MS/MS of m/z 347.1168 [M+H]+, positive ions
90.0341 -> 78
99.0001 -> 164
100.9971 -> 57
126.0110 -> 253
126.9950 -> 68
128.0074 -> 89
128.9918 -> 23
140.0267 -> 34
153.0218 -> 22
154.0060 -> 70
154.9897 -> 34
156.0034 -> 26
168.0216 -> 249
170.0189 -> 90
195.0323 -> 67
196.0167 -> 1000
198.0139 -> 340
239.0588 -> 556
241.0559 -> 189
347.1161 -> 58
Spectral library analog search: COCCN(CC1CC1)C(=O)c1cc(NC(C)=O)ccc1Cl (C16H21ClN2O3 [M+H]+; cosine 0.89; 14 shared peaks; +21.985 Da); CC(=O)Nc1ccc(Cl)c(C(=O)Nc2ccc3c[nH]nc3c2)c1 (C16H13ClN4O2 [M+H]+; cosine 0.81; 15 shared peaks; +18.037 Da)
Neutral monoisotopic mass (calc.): 346.1084
Candidate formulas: C18H19ClN2O3 (+3.2 ppm), C14H25Cl2FO4 (-5.4 ppm), C18H22Cl2F2 (+8.3 ppm); 91 CHNOPSFCl formulas within 10 ppm
Candidate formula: C18H19ClN2O3
Parent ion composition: C18H20ClN2O3+
Annotate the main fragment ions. 239.0588 C11H12ClN2O2+, 196.0167 C9H7ClNO2+, 126.0110 C6H5ClN+
Annotated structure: CC(=O)Nc1ccc(Cl)c(C(=O)NCCOc2ccc(C)cc2)c1
MS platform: Bruker timsTOF Pro 2
Which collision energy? 20/40/60 eV combined
CCS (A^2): 185.8
